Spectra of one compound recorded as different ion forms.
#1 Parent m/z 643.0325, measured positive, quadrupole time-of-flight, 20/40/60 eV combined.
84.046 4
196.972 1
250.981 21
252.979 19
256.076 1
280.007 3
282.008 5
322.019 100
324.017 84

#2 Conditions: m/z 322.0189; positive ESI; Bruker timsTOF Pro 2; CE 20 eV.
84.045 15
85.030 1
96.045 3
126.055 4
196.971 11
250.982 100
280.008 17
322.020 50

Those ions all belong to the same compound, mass 321.0126 from 643.0325 as [2M+H]+; 321.0116 from 322.0189 as [M+H]+.
Question: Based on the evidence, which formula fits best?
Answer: C13H12BrN3O2
Question: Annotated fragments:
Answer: from the [2M+H]+ precursor, 322.019 C13H13BrN3O2+, 250.981 C10H8BrN2O+, 84.046 C4H6NO+
Question: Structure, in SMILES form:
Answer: c1(Br)ccccc1-c1noc(C2CN(C(C)=O)C2)n1
